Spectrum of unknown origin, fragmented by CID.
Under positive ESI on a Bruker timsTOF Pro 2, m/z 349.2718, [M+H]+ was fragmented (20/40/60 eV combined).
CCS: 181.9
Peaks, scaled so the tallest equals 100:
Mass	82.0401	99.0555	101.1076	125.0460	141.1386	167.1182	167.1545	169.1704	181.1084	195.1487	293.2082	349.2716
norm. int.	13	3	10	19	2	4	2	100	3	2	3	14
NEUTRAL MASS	348.2638
PRECURSOR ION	C18H33N6O+
FRAGMENTS	293.2082 C14H25N6O+, 181.1084 C8H13N4O+, 169.1704 C10H21N2+, 167.1182 C9H15N2O+, 125.0460 C4H5N4O+, 101.1076 C5H13N2+, 82.0401 C3H4N3+
NEUTRAL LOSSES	C4H8 (butene) to 293.2082
FORMULA	C18H32N6O
RDBE	6
GROUPS	tertiary amine; urea
SMILES	CC(C)(C)n1ncnc1CNC(=O)N1CCCN(C2CCCC2)CC1
NAME	N-[(1-tert-butyl-1H-1,2,4-triazol-5-yl)methyl]-4-cyclopentyl-1,4-diazepane-1-carboxamide
